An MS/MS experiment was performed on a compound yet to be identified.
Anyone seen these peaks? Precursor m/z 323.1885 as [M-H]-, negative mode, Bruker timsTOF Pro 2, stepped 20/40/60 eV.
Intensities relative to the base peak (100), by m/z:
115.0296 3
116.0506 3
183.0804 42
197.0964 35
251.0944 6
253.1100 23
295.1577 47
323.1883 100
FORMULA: C19H24N4O
NAME: N-cyclobutyl-4-(3-cyclopropyl-1H-1,2,4-triazol-5-yl)-N-(propan-2-yl)benzamide
SMILES: CC(C)N(C(=O)c1ccc(-c2nc(C3CC3)n[nH]2)cc1)C1CCC1
